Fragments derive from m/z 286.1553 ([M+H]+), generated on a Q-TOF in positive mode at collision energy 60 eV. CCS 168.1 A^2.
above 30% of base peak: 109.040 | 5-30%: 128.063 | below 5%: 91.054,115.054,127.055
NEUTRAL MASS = 285.1477
FORMULA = C16H19N3O2
FRAGMENTS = 128.063 C10H8+; 109.040 C5H5N2O+
DIAGNOSTIC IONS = 91.054 = benzyl/tropylium
SMILES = Cc1cc(C(=O)NCC2CCOC2c2ccccc2)[nH]n1
